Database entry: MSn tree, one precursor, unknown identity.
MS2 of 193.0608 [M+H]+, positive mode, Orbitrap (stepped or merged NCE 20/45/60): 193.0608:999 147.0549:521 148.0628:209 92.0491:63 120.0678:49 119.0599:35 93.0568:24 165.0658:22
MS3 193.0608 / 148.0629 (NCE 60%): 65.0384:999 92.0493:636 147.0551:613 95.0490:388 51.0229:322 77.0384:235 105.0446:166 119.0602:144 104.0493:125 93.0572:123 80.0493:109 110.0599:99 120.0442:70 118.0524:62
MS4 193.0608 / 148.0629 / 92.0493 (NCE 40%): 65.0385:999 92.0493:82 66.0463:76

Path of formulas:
C9H9N2O3+, minus CHO2 gives C8H8N2O+
Q: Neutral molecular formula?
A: C9H8N2O3
Q: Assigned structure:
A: [nH]1c(=O)[nH]c2cc(CC(=O)O)ccc12
